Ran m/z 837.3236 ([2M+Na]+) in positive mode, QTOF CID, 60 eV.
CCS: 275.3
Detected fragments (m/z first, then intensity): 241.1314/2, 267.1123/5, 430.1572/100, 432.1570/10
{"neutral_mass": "407.1667", "formula": "C23H25N3O2S", "smiles": "O=C(NC1CCCN(C(=O)Cc2ccccc2)C1)c1cccn1Cc1cccs1"}
